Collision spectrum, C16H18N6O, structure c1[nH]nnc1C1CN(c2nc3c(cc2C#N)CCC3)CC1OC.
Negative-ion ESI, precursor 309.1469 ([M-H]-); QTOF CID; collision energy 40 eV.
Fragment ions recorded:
m/z 106.042(0.143) / 118.040(0.100) / 123.043(0.321) / 138.066(0.165) / 156.056(0.038) / 157.077(0.111) / 158.073(0.830) / 182.072(0.338) / 184.089(0.066) / 194.071(0.060) / 195.092(0.096) / 206.071(0.038) / 208.087(0.347) / 220.087(0.083) / 222.104(1.000) / 277.121(0.225)
